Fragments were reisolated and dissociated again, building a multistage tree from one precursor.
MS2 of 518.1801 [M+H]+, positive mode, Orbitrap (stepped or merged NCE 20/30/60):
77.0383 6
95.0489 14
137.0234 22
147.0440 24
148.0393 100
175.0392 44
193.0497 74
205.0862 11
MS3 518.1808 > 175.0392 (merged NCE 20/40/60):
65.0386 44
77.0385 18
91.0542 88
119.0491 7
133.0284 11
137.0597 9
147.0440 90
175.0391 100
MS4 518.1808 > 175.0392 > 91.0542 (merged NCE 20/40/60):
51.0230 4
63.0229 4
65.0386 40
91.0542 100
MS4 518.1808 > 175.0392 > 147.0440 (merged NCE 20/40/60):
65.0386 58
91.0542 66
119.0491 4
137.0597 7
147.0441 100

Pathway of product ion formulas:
C29H28NO8+ -(C19H21NO5)-> C10H7O3+ -(C3O3)-> C7H7+
C29H28NO8+ -(C19H21NO5)-> C10H7O3+ -(CO)-> C9H7O2+
Question: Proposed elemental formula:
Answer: C29H27NO8
Question: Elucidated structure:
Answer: O=c1[nH]oc2cc(COc3ccc(C(=O)c4ccc(OC5CCCC5)cc4O)cc3CCC(=O)O)ccc12
